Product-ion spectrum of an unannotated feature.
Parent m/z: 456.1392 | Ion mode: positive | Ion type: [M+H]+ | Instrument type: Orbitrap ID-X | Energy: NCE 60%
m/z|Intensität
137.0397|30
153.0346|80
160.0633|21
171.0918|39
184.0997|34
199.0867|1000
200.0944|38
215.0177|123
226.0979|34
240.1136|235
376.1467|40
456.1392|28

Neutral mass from [M+H]+: 456.1392 - 1.0073 = 455.1319 Da.
Neutral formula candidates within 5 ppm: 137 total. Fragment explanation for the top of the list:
C16H22FN9O2S2 -0.6 ppm, 100%
C22H20F2N5O2P -0.8 ppm, 100%
C23H22FN3O4S +0.9 ppm, 100%
C23H20ClF2N5O -1.1 ppm, 100%
C15H18FN9O7 +1.3 ppm, 100%
Both C23H22FN3O4S and C15H18FN9O7 annotate the same product ions, yet the formula is C23H22FN3O4S (+0.9 ppm, RDBE 14).
Fragment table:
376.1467 C22H22N3OS+, loss of CHFO3
240.1136 C14H14N3O+, loss of C9H9FO3S
226.0979 C13H12N3O+, loss of C10H11FO3S
215.0177 C9H8FO3S+, loss of C14H15N3O
199.0867 C12H11N2O+, loss of C11H12FNO3S
171.0918 C11H11N2+, loss of C12H12FNO4S
137.0397 C8H6FO+, loss of C15H17N3O3S
Likely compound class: Organoheterocyclic compounds / Benzoxazepines
Assigned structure Cc1c(C(=O)N2CCOc3ccc(-c4ccc(N)nc4)cc3C2)ccc(S(C)(=O)=O)c1F; molecular formula C23H22FN3O4S.
Some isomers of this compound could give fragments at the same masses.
